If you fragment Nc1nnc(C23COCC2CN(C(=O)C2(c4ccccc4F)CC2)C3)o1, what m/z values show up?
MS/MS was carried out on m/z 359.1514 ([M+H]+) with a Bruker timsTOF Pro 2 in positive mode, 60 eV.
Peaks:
115.0551 ... 999; 135.0613 ... 738; 133.0459 ... 559; 109.0456 ... 455; 83.0299 ... 27
Ion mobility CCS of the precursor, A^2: 180.4
